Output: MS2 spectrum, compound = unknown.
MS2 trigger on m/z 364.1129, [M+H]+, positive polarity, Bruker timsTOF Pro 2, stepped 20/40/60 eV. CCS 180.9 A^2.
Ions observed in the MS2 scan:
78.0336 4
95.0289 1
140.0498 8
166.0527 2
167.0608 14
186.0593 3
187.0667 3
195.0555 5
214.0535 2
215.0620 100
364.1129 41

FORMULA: C17H18FN3O3S
SMILES: CC1CN(C(=O)c2cccnc2Nc2ccccc2F)CCS1(=O)=O
